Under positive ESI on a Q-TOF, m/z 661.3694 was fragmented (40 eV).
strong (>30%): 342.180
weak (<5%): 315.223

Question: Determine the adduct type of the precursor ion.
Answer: [2M+Na]+
Question: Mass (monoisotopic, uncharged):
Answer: 319.1896
Question: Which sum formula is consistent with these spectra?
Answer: C17H25N3O3
Question: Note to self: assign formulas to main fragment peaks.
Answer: 342.180 C17H25N3NaO3+
